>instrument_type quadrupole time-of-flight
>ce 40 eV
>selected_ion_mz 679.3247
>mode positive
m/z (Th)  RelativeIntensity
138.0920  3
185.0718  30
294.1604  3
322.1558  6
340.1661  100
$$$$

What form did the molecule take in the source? [2M+H]+
State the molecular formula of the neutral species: C19H21N3O3
Write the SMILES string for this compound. Cc1ccn(-c2ccc(C(=O)N3CC4CCC3C(C(=O)O)C4)cc2)n1
Annotated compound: 2-[4-(3-methyl-1H-pyrazol-1-yl)benzoyl]-2-azabicyclo[2.2.2]octane-6-carboxylic acid
